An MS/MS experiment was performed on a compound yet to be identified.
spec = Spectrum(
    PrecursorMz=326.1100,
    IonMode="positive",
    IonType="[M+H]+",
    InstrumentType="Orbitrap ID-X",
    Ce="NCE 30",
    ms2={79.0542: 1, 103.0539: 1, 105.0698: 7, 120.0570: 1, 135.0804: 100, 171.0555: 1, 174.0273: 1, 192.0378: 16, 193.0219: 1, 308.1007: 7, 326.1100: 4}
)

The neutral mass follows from [M+H]+ as 326.1100 - 1.0073 = 325.1027 Da.
Formula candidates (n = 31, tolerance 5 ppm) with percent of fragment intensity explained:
C18H13F2N3O +0.2 ppm, 99%
C13H19N5OS2 -1.2 ppm, 100%
C9H16FN5O7 -2.0 ppm, 100%
C13H11N9O2 -2.6 ppm, 100%
C15H14F3N3O2 -3.3 ppm, 100%
Equally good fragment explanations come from C15H14F3N3O2 and C13H11N9O2. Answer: C15H14F3N3O2, with -3.3 ppm error and RDBE 9.
Peak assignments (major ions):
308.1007 C15H13F3N3O+, loss of water (H2O)
192.0378 C6H5F3N3O+, loss of C9H10O
135.0804 C9H11O+, loss of C6H4F3N3O
105.0698 C8H9+, loss of C7H6F3N3O2
Possible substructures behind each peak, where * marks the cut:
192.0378 *NC(=O)c1nccc(C(F)(F)F)n1
135.0804 *CCc1cccc(OC)c1
105.0698 *CCc1cccc(*)c1
These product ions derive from COc1cccc(CCNC(=O)c2nccc(C(F)(F)F)n2)c1, molecular formula C15H14F3N3O2.
